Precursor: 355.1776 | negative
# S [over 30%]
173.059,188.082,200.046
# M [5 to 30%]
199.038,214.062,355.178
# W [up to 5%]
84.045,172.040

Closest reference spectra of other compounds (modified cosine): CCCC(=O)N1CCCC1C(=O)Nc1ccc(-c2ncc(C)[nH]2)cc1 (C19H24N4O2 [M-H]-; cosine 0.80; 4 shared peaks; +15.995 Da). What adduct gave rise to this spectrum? [M-H]-. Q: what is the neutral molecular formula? C19H24N4O3. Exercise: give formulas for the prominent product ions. 214.062 C11H8N3O2-; 200.046 C10H6N3O2-; 199.038 C10H5N3O2-; 188.082 C10H10N3O-; 173.059 C9H7N3O-; 84.045 C4H6NO-. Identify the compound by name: N-[3-(2-methoxyphenyl)-1H-pyrazol-5-yl]-3-methyl-2-(2-oxopyrrolidin-1-yl)butanamide. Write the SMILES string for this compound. c1c(NC(=O)C(C(C)C)N2CCCC2=O)n[nH]c1-c1ccccc1OC. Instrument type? Orbitrap ID-X. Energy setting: NCE 45%.
